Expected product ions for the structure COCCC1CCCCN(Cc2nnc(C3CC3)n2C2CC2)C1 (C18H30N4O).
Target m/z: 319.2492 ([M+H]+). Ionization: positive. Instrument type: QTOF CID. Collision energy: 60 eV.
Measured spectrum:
STRONG at m/z 67.054 [C5H7+], 79.054 [C6H7+], 81.070 [C6H9+], 84.081 [C5H10N+], 95.086 [C7H11+], 110.097 [C7H12N+], 112.112 [C7H14N+], 138.128 [C9H16N+], 170.155 [C10H20NO+].
MEDIUM at m/z 82.065 [C5H8N+], 96.081 [C6H10N+], 98.097 [C6H12N+].
CCS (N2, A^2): 178.1
